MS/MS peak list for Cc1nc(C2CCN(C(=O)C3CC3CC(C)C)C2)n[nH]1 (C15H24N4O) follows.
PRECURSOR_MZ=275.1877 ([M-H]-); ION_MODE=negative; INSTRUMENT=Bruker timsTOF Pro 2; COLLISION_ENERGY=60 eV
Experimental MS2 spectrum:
# dominant
108.0570 [C5H6N3-]; 122.0719 [C6H8N3-]
# intermediate
121.0644 [C8H9O-]; 149.0819 [C7H9N4-]; 151.0983 [C7H11N4-]
# minor
95.0496 [C6H7O-]; 96.0570 [C4H6N3-]
